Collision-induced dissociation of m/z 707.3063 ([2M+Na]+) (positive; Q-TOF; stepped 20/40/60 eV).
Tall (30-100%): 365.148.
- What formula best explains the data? C19H22N2O4
- Give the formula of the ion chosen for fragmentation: C38H44N4NaO8+
- MS2 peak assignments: 365.148 C19H22N2NaO4+
